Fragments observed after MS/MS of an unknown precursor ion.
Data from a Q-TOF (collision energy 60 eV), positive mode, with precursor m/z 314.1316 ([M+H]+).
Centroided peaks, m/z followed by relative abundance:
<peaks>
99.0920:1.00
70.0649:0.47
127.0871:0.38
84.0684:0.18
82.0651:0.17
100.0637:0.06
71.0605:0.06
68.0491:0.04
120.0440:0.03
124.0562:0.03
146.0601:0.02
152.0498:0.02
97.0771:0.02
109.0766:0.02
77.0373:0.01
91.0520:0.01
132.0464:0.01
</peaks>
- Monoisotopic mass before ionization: 313.1238
- What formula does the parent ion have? C14H18F2N3O3+
- Can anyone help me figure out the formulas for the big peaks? 127.0871 C6H11N2O+, 100.0637 C4H8N2O+, 99.0920 C5H11N2+, 84.0684 C4H8N2+, 82.0651 C5H8N+, 71.0605 C3H7N2+, 70.0649 C4H8N+, 68.0491 C4H6N+
- What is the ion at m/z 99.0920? C5H11N2+
- What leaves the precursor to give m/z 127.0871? C8H7F2NO2
- MolecularFormula: C14H17F2N3O3
- Count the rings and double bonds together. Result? 7
- Notes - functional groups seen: amide; lactam; tertiary amine; benzene ring; piperazine
- Name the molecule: N-[4-(difluoromethoxy)phenyl]-2-(3-oxopiperazin-1-yl)propanamide
- Proposed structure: CC(C(=O)Nc1ccc(OC(F)F)cc1)N1CCNC(=O)C1
